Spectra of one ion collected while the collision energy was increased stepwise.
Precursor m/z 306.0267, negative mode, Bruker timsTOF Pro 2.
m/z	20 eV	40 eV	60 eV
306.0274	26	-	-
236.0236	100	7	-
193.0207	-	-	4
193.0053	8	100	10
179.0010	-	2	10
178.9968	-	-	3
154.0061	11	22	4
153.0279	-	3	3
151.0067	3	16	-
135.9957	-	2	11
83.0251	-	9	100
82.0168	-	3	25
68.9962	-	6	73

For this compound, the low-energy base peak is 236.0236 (C10H7ClN3O2-) and the high-energy base peak is 83.0251 (C3H3N2O-).
Which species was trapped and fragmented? [M-H]-. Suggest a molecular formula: C11H9ClF3N3O2. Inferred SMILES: OC(CNc1nnc(-c2cccc(Cl)c2)o1)C(F)(F)F.
